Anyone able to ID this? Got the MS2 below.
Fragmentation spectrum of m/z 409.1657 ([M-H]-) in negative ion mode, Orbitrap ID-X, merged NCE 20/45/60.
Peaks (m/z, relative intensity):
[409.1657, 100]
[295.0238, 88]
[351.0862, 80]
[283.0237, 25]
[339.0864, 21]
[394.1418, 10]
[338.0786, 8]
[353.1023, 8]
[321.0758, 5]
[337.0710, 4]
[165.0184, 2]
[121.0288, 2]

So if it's [M-H]-, the molecule itself is 409.1657 + 1.0073 = 410.1730 Da.
Q: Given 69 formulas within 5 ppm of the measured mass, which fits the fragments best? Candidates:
C24H26O6 +0.1 ppm, 99%
C16H27F5O6 +0.5 ppm, 98%
C12H27ClN10O2S +0.5 ppm, 100%
C16H28ClFN4O5 -0.6 ppm, 97%
C22H28F2O3S +0.6 ppm, 100%
Candidate C24H26O6 preferred (+0.1 ppm, RDBE 12); candidates such as C22H28F2O3S achieve the same coverage only with more heteroatom kinds.
Interpretation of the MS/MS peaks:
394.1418 C23H22O6-, loss of a methyl radical (CH3)
353.1023 C20H17O6-, loss of butene (C4H8)
351.0862 C20H15O6-, loss of C4H10
339.0864 C19H15O6-, loss of C5H10
338.0786 C19H14O6-, loss of C5H11
321.0758 C19H13O5-, loss of C5H12O
283.0237 C15H7O6-, loss of C9H18
Explained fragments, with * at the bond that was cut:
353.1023 *Cc1c(OC)c(O)cc2oc3cc(O)c4c(c3c(=O)c12)OC(C)(C)CC4
351.0862 *Cc1c(O)cc2oc3cc(O)c(OC)c(CC=C(C)C)c3c(=O)c2c1O*
339.0864 *c1c(OC)c(O)cc2oc3cc(O)c4c(c3c(=O)c12)OC(C)(C)CC4
Spectrum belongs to 1-Isomangostin (C24H26O6); structure given as COc1c(O)cc2oc3cc(O)c4c(c3c(=O)c2c1CC=C(C)C)OC(C)(C)CC4.
What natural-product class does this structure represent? Shikimates and Phenylpropanoids > Xanthones
